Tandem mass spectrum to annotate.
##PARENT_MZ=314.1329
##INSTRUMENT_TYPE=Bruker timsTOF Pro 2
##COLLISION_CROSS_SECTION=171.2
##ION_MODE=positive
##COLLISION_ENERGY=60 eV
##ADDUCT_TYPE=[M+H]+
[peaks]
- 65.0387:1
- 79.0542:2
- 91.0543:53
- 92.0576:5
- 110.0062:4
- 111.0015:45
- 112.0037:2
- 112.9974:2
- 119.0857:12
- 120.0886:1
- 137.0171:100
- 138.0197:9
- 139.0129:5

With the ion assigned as [M+H]+, the free molecule has mass 314.1329 - 1.0073 = 313.1256.
Accurate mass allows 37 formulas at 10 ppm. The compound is C17H19N3OS (+2.4 ppm, 10 rings plus double bonds).
Formulas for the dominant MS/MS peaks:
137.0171 C6H5N2S+, loss of C11H15NO
119.0857 C9H11+, loss of C8H9N3OS
Matched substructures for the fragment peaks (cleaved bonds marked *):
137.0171 *Cc1cn2ccsc2n1
119.0857 *C(C)(C)c1ccccc1
Formula C17H19N3OS - structure CC(C)(CC(=O)NCc1cn2ccsc2n1)c1ccccc1.
